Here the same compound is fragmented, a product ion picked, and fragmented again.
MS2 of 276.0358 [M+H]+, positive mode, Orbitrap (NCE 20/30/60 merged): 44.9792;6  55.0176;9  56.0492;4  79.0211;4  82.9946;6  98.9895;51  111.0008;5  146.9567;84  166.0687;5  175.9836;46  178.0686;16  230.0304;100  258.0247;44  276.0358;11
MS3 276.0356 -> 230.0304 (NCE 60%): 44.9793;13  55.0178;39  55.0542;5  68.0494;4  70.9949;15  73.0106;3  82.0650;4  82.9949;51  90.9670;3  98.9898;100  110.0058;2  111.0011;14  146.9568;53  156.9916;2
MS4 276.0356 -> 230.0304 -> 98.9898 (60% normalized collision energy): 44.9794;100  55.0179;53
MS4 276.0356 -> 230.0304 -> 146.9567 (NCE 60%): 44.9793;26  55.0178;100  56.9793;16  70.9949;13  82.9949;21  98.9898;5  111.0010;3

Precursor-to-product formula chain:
C10H14NO4S2+ -(CH2O2)-> C9H12NO2S2+ -(C5H9N)-> C4H3O2S2+
Formula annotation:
C10H13NO4S2
Best-matching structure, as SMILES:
C(=O)(O)C1CCCN(S(=O)(=O)c2cccs2)C1
